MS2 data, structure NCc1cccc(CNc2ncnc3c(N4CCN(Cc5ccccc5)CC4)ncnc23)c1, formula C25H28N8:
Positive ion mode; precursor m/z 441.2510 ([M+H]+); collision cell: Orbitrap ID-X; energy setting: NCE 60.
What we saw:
91.0539 = 0.96 [C7H7+], 93.0695 = 0.09 [C7H9+]
105.0695 = 0.36 [C8H9+], 119.0488 = 0.09
120.0804 = 1.00 [C8H10N+], 274.1094 = 0.14 [C16H12N5+]
275.1170 = 0.09 [C16H13N5+], 291.1360 = 0.26 [C16H15N6+]
